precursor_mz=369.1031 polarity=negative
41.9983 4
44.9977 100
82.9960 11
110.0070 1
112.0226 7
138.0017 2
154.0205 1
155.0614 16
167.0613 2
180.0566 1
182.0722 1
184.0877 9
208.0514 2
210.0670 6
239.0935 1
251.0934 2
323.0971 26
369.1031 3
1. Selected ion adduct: [M+HCOO]-
2. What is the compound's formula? C17H16N4OS
3. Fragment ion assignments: 323.0971 C17H15N4OS-; 155.0614 C10H7N2-; 82.9960 C4H3S-
4. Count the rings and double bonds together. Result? 12
5. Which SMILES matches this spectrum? O=C(NCc1cccs1)NCc1cccnc1-c1cccnc1
6. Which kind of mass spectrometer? Orbitrap ID-X, MSn scans merged into one pseudo-MS2
7. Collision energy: stepped or merged NCE 15/20/40/60
